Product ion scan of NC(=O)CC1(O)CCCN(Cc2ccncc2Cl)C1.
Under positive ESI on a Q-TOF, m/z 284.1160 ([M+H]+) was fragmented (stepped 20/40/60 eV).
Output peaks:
strong (>30%): 221.085 126.011 266.106 284.117
medium (5-30%): 99.000 90.035 96.081 155.038 91.042 223.098 249.080
weak (<5%): 225.080 72.985 94.066 124.076
CCS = 161.0
